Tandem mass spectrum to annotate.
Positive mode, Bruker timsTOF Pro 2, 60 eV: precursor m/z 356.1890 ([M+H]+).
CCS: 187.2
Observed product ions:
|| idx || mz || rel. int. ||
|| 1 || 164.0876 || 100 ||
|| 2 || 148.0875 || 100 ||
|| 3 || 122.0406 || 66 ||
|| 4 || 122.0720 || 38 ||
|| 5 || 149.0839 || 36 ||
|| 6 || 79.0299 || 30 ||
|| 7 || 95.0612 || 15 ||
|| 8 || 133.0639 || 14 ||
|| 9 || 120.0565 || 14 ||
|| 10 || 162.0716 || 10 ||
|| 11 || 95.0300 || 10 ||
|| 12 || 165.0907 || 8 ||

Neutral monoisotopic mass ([M+H]+): 356.1890 - 1.0073 = 355.1817 Da
Of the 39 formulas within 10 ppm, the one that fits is C19H22FN5O (+2.5 ppm, RDBE 11).
Interpreting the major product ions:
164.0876 C10H11FN+, loss of C9H12N4O
162.0716 C10H9FN+, loss of C9H14N4O
133.0639 C9H9O+, loss of C10H14FN5
122.0406 C7H5FN+, loss of C12H18N4O
95.0300 C6H4F+, loss of C13H19N5O
For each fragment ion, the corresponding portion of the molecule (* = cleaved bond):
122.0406 *CN(*)c1ccccc1F
95.0300 *c1ccccc1F
Record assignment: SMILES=O=C1C(N2CCN(c3cnccn3)CC2)CCCN1c1ccccc1F; formula=C19H22FN5O
